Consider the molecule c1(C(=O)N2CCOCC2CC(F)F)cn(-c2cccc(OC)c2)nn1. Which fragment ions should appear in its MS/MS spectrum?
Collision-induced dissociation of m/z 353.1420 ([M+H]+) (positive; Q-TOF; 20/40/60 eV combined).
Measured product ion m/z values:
mz	Abund	Annotation
70.0291	12.0	C3H4NO+
77.0388	10.0	C6H5+
130.0654	11.0
131.0371	10.3
132.0459	11.5	C5H7FNO2+
133.0527	92.0
146.0603	19.1
159.0319	12.3
159.0684	14.7
161.0476	27.5
174.0677	86.5
176.0712	100.0
238.1045	20.9
297.1421	10.5
325.1364	35.8
353.1426	18.2	C16H19F2N4O3+
